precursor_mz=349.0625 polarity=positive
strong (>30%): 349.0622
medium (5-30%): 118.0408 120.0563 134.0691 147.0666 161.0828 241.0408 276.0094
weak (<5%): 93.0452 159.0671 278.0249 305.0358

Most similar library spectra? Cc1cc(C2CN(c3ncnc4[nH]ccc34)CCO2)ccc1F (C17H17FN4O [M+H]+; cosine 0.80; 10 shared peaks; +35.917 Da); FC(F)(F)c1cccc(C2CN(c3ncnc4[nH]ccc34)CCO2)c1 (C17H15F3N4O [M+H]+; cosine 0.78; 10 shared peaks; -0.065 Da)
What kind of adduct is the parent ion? [M+H]+
Monoisotopic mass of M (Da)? 348.0545
Molecular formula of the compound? C16H14Cl2N4O
2D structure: Clc1ccc(C2CN(c3ncnc4[nH]ccc34)CCO2)cc1Cl
Which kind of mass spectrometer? Bruker timsTOF Pro 2
Which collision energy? 40 eV
CCS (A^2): 181.3
